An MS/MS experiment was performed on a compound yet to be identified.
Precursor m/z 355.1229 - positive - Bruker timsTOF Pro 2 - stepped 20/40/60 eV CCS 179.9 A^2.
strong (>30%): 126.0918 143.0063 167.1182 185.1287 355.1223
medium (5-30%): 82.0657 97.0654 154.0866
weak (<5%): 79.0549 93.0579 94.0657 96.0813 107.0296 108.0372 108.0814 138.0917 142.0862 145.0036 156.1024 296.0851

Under [M+H]+, neutral M equals 355.1229 - 1.0073 = 354.1156 Da.
Mass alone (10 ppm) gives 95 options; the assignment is C17H20ClFN2O3, error +2.8 ppm, RDBE 8.
Explained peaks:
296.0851 C15H16ClFNO2+, loss of C2H5NO
185.1287 C9H17N2O2+, loss of C8H4ClFO
167.1182 C9H15N2O+, loss of C8H6ClFO2
154.0866 C8H12NO2+, loss of C9H9ClFNO
143.0063 C7H5ClF+, loss of C10H16N2O3
126.0918 C7H12NO+, loss of C10H9ClFNO2
107.0296 C7H4F+, loss of C10H17ClN2O3
97.0654 C6H9O+, loss of C11H12ClFN2O2
82.0657 C5H8N+, loss of C12H13ClFNO3
Fragment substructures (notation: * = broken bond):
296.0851 *C12CCOCC1CN(C(=O)Cc1ccc(F)cc1Cl)C2
185.1287 *N1CC2COCCC2(C(=O)NC)C1
143.0063 *Cc1ccc(F)cc1Cl
126.0918 *N1CC2COCCC2(*)C1
Structure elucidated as C1OCCC2(C(=O)NC)CN(C(=O)Cc3ccc(F)cc3Cl)CC12; its formula is C17H20ClFN2O3.
